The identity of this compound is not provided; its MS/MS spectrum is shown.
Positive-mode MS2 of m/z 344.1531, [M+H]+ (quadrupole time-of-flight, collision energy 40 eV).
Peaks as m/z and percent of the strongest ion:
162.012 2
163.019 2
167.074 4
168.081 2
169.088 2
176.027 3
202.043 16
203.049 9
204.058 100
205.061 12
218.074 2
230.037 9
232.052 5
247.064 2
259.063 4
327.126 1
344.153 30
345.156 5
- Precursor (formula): C19H23ClN3O+
- Molecular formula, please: C19H22ClN3O
- Any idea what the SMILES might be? C1C(N)CCN(C(=O)c2cc(C3CC3)nc3ccc(Cl)cc23)C1C
